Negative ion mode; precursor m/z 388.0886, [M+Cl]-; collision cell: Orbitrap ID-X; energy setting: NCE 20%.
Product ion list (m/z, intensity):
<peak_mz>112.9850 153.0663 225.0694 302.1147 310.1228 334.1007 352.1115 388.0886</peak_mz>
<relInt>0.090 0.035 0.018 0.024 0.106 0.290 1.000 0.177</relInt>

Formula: C16H17F2N3O4
Groups: amide, lactam, benzene ring
Smiles: NC(=O)C1(NC(=O)CN2C(=O)C(F)(F)Oc3ccccc32)CCCC1
